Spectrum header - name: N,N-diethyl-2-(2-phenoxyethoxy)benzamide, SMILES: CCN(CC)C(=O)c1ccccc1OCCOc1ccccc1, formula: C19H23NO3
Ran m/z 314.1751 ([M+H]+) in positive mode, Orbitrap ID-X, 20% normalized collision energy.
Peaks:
strong (>30%): 241.086 314.175 119.048
medium (5-30%): 123.043 95.048
weak (<5%): 147.043 220.134
